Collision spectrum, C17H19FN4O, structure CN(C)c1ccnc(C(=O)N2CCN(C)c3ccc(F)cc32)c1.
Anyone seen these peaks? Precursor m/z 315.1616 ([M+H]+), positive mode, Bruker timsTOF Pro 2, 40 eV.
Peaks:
strong (>30%): 121.076
medium (5-30%): 106.053 166.091
weak (<5%): 79.041 92.050 93.057 94.065 151.067 165.083 297.151
CCS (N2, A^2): 168.8
